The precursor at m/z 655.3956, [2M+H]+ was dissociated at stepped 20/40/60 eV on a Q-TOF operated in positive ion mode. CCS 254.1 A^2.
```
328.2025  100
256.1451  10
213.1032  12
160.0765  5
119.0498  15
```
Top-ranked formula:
C19H25N3O2
Fragment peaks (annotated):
328.2025 C19H26N3O2+, 256.1451 C15H18N3O+, 213.1032 C13H13N2O+, 160.0765 C10H10NO+, 119.0498 C8H7O+
Proposed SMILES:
Cc1cc(C)n(Cc2cccc(C(=O)N3CCOCC3(C)C)c2)n1
